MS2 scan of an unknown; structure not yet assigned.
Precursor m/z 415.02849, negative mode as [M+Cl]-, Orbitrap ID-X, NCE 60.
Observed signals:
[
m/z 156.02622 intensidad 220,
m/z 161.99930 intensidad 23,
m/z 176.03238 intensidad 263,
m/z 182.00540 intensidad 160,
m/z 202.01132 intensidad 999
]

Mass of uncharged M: 380.0596. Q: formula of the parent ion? C15H10ClF6N2O3-. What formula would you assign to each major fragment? 182.00540 C8H2F2NO2-, 176.03238 C7H5F3NO-, 156.02622 C7H4F2NO-. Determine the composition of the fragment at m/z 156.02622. C7H4F2NO-. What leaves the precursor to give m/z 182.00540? C7H8ClF4NO. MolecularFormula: C15H10F6N2O3. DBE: 9. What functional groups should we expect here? phenol; urea; benzene ring; trifluoromethyl. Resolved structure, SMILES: O=C(Nc1cc(C(F)(F)F)ccc1O)Nc1cc(C(F)(F)F)ccc1O.
